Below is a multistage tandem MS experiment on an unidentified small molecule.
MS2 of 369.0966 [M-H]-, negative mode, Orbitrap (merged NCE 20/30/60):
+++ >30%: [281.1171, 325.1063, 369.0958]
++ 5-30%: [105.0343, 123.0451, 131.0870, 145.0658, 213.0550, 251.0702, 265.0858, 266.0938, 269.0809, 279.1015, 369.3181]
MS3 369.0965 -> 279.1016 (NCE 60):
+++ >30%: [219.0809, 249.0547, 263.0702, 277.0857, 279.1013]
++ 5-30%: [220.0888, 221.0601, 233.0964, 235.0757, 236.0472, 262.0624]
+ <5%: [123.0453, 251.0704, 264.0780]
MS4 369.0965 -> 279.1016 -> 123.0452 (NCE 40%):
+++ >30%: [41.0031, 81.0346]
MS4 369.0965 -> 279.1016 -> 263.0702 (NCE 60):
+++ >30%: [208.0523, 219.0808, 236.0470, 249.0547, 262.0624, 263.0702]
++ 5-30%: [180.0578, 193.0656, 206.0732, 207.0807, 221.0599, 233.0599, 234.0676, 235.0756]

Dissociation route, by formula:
C20H17O7- -(C2H2O4)-> C18H15O3- -(C11H8O)-> C7H7O2-
C20H17O7- -(C2H2O4)-> C18H15O3- -(CH4)-> C17H11O3-
{"formula": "C20H18O7", "class": "Phenylpropanoids and polyketides > Depsides and depsidones", "smiles": "C1(=O)Oc2c(C)c(O)c(C(=O)O)c(C(C)=CC)c2Oc2cc(O)cc(C)c21", "name": "aspergillusidone A"}
